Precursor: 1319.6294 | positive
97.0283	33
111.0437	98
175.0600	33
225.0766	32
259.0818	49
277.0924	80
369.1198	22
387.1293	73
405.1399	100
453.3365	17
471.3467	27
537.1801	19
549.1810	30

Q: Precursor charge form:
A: [M+H]+
Q: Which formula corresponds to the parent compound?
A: C63H98O29
Q: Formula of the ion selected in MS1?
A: C63H99O29+
Q: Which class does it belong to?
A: Prenol lipids
Q: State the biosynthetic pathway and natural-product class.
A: Terpenoids / Triterpenoids / Oleanane triterpenoids
Q: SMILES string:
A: CC1OC(OC2C(OC(=O)C34C=CC5(C)C(=CCC6C7(C)CC(O)C(OC8OC(CO)C(O)C(O)C8OC8OCC(OC(=O)CC(C)(O)CC(=O)O)C(O)C8O)C(C)(C)C7CCC65C)C3CC(C)(C)CC4)OCC(O)C2OC2OCC(O)C(O)C2O)C(O)C(O)C1O
Q: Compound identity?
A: Tubeimoside 1
Q: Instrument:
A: Orbitrap ID-X
Q: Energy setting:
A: NCE 15
